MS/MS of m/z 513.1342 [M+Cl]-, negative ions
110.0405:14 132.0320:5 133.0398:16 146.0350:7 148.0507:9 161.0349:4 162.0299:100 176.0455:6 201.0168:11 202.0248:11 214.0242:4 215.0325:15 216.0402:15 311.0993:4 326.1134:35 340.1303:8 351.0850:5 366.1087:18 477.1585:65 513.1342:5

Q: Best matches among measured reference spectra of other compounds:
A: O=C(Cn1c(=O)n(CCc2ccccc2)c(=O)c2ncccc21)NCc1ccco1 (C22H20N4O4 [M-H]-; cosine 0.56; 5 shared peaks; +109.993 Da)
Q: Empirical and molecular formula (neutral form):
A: C25H23FN4O5
Q: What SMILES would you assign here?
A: COc1ccc(CCn2c(=O)c3ncccc3n(CC(=O)Nc3ccc(F)cc3)c2=O)cc1OC
Q: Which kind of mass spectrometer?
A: Orbitrap ID-X
Q: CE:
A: stepped or merged NCE 15/20/60
